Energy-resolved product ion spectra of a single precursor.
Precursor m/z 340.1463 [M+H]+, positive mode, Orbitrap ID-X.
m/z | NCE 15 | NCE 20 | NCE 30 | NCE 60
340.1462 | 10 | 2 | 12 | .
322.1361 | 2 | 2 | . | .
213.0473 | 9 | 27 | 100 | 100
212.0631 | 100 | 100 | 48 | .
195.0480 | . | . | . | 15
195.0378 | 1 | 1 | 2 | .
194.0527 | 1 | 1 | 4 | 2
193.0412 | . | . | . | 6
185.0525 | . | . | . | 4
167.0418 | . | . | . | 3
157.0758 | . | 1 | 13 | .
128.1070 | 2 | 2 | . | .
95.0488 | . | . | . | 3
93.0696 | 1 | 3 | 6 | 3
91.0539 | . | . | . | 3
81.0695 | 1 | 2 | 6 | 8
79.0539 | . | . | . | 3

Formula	C16H19F2N3O3
Smiles	C1CC(CCO)(NC(=O)c2cccc3[nH]c(C(F)F)nc23)CCO1
